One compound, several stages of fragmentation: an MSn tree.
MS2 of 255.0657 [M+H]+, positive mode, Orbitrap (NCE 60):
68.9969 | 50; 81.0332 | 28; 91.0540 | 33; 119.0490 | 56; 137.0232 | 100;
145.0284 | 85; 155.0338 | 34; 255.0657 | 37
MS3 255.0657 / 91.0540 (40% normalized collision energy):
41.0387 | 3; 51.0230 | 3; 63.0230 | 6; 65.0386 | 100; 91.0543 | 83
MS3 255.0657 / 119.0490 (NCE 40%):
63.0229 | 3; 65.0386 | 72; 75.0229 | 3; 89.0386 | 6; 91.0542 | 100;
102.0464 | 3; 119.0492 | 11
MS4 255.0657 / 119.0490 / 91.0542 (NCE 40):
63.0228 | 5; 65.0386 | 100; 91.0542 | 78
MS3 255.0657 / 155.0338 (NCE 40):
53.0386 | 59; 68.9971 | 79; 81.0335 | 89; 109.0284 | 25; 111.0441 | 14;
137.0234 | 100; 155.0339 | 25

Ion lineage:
C15H11O4+, minus C7H4O3 gives C8H7O+, minus CO gives C7H7+
- From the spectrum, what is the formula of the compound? C15H10O4
- Assigned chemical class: Flavonoids / Flavones
- Annotated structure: O=c1cc(-c2ccc(O)cc2)oc2cc(O)ccc12
- What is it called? 7,4'-Dihydroxyflavone
- Reported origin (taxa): Glycyrrhiza inflata, Vicia faba, Glycyrrhiza yunnanensis and 30 more
